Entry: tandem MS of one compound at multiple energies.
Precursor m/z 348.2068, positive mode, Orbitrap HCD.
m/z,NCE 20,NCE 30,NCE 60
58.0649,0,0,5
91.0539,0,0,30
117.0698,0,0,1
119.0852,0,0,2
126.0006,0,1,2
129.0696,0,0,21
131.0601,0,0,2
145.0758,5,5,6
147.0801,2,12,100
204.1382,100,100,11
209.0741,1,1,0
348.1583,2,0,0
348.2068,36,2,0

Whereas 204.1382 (C13H18NO+) is the most intense fragment under gentle conditions, 147.0801 (C10H11O+) prevails under harsh ones.
{"adduct": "[M+H]+", "fragments": "204.1382 C13H18NO+; 147.0801 C10H11O+; 129.0696 C10H9+; 91.0539 C7H7+", "formula": "C22H25N3O", "smiles": "O=C(CCCc1ccccc1)NCCCn1ccnc1-c1ccccc1"}
